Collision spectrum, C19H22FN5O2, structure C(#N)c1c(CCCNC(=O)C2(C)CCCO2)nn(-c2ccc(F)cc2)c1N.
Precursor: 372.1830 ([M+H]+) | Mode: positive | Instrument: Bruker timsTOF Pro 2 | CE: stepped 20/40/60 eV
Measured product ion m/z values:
```
mz 85.0650 intensity 98 C5H9O+
mz 177.0828 intensity 4
mz 201.0819 intensity 3 C12H10FN2+
mz 215.0729 intensity 2 C11H8FN4+
mz 243.1044 intensity 22 C13H12FN4+
mz 260.1311 intensity 30 C13H15FN5+
mz 372.1839 intensity 100 C19H23FN5O2+
```
